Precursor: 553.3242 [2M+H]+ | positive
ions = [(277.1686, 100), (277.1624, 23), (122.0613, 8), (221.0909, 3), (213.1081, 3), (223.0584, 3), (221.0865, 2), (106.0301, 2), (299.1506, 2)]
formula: C14H20N4O2
fragments: 122.0613 C7H8NO+
groups: amide, urea, piperidine
name: (3aR,7aS)-5-(3,5-dimethyl-1H-pyrrole-2-carbonyl)-1-methyl-octahydro-1H-imidazo[4,5-c]pyridin-2-one
smiles: Cc1cc(C)c(C(=O)N2CCC3C(C2)NC(=O)N3C)[nH]1
instrument: Bruker timsTOF Pro 2
collision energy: 20 eV
ccs: 225.7
